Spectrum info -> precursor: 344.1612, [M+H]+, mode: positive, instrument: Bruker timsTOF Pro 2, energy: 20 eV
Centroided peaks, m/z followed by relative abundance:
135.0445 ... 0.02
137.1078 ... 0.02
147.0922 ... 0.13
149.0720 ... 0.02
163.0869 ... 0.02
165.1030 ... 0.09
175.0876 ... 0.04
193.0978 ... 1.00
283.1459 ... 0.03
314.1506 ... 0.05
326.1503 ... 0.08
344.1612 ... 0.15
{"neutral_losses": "H2O (water) to 326.1503; CH2O (formaldehyde) to 314.1506", "formula": "C18H21N3O4", "smiles": "n1c(C2CCOCC2)c(C(=O)NCc2ccc(C(=O)O)cc2)cn1C"}
